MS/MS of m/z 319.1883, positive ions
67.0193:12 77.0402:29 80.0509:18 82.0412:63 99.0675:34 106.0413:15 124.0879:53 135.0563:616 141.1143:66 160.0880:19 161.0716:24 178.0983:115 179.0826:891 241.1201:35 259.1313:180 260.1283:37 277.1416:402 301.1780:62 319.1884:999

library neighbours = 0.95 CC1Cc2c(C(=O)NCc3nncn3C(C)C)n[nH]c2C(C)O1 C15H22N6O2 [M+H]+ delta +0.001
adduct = [M+H]+
candidate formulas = C12H23FN6O3 (-1.7 ppm), C15H22N6O2 (+1.9 ppm), C17H28F2OS (-5.9 ppm), C15H24F6 (+8.8 ppm); 24 CHNOPSFCl formulas within 10 ppm
formula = C15H22N6O2
neutral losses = H2O (water) to 301.1780, C3H6 (propene) to 277.1416
groups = amide, pyrazole
smiles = CC1Cc2c(C(=O)NCc3ncnn3C(C)C)n[nH]c2C(C)O1
instrument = Bruker timsTOF Pro 2
collision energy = 20/40/60 eV combined
ccs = 182.8
